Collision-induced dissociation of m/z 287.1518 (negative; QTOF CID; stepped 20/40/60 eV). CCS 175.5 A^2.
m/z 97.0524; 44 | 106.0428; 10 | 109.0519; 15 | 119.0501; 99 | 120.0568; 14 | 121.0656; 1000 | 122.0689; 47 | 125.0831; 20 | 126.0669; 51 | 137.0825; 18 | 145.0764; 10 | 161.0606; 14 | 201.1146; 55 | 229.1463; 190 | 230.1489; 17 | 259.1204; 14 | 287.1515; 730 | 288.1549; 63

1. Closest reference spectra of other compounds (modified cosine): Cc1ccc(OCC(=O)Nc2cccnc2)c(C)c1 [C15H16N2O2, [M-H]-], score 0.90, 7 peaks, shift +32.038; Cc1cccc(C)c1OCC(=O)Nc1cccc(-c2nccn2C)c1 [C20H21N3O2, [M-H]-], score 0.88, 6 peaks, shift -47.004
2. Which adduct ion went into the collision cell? [M-H]-
3. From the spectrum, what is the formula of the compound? C15H20N4O2
4. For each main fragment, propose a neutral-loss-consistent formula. 229.1463 C13H17N4-; 121.0656 C8H9O-; 119.0501 C8H7O-
5. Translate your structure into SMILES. c1(C)cc(OCC(=O)Nc2nc(C)nn2CC)ccc1C
6. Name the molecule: 2-(3,4-dimethylphenoxy)-N-(1-ethyl-3-methyl-1H-1,2,4-triazol-5-yl)acetamide
